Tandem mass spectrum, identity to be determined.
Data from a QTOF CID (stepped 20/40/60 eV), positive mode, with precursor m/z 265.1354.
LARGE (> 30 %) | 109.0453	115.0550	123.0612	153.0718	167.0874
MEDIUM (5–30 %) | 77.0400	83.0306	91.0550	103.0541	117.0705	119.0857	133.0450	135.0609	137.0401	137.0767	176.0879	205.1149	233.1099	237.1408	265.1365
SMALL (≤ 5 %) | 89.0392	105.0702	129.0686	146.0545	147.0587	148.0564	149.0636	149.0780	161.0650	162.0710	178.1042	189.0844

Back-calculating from [M+H-CH3OH]+, 265.1354 + 31.0189 yields a neutral mass of 296.1543 Da.
Taking C15H21FN2O3 from the 25 candidates at 10 ppm (+2.4 ppm error, RDBE 6).
Which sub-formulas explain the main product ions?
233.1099 C13H14FN2O+, loss of methanol (CH4O)
153.0718 C9H10FO+, loss of C5H8N2O
133.0450 C9H6F+, loss of C5H12N2O2
123.0612 C8H8F+, loss of C6H10N2O2
109.0453 C7H6F+, loss of C7H12N2O2; fluorobenzyl
Rough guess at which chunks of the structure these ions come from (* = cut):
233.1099 *C(*)CN1CCNC(=O)C1c1ccc(F)cc1C
153.0718 *C(=O)C(*)c1ccc(F)cc1C
123.0612 *C(*)c1ccc(F)cc1C
109.0453 *c1ccc(F)cc1C
Conclusion: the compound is COC(CN1CCNC(=O)C1c1ccc(F)cc1C)OC, formula C15H21FN2O3.
